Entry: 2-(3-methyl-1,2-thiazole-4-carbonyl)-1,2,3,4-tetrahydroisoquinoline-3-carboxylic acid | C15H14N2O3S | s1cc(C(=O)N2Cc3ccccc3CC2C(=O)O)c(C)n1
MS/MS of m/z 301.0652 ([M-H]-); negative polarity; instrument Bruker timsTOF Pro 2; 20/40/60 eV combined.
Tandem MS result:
71.9903|4,98.0062|53,130.0661|7,158.0607|23,182.0610|4,184.0767|54,188.0545|2,216.0483|19,257.0748|100,283.0545|4,301.0639|38
Collision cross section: 179.6
